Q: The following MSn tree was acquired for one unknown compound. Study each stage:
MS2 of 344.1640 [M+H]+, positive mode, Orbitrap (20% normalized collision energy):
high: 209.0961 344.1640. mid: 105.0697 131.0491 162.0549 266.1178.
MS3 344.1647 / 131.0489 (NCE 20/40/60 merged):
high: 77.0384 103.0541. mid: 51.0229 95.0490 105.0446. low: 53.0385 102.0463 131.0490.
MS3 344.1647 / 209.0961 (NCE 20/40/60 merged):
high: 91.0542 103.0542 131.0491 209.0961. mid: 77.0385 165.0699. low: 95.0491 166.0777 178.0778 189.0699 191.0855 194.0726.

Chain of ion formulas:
C23H22NO2+, minus C14H15NO gives C9H7O+
C23H22NO2+, minus C8H9NO gives C15H13O+
Suggest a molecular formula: C23H21NO2. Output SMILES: CC(=O)c1cccc(NC(=O)c2ccccc2CCc2ccccc2)c1.
